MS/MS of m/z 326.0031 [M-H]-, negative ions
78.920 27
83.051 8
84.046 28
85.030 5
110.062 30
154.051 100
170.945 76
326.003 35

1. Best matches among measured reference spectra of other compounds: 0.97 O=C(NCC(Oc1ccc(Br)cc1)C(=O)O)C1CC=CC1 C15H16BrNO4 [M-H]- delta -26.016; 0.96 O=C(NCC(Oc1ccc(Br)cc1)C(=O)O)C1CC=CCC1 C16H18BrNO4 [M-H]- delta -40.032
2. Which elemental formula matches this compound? C13H14BrNO4
3. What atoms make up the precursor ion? C13H13BrNO4-
4. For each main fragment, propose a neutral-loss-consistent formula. 170.945 C6H4BrO-; 154.051 C7H8NO3-; 110.062 C6H8NO-; 84.046 C4H6NO-; 83.051 C5H7O-; 78.920 Br-
5. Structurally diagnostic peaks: 78.920 = bromide
6. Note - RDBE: 7
7. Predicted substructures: carboxylic acid, amide, benzene ring, aryl bromide
8. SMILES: c1(OC(CNC(=O)C2CC2)C(=O)O)ccc(Br)cc1
9. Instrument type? Bruker timsTOF Pro 2
10. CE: stepped 20/40/60 eV
11. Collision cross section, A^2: 171.8
